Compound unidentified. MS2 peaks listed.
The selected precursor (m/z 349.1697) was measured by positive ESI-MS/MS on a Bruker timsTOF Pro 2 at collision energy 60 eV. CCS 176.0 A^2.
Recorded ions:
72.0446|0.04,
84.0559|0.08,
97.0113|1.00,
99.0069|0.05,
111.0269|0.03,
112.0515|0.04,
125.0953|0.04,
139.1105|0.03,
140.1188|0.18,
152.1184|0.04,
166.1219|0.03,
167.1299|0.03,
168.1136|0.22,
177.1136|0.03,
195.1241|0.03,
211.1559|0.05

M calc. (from [M+H]+): 349.1697 - 1.0073 = 348.1624 Da
Taking C17H24N4O2S from the 57 candidates at 10 ppm (+1.2 ppm error, RDBE 8).
Which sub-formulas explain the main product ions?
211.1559 C10H19N4O+, loss of C7H6OS
168.1136 C8H14N3O+, loss of C9H11NOS
140.1188 C7H14N3+, loss of C10H11NO2S
97.0113 C5H5S+, loss of C12H20N4O2
84.0559 C3H6N3+, loss of C14H19NO2S
For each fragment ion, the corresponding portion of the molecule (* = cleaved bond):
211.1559 *N1CCOC(c2nc(C(C)(C)C)n[nH]2)C1
140.1188 *C(*)c1nc(C(C)(C)C)n[nH]1
97.0113 *Cc1cccs1
Correct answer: CC(C)(C)c1n[nH]c(C2CN(C(=O)CCc3cccs3)CCO2)n1 with formula C17H24N4O2S
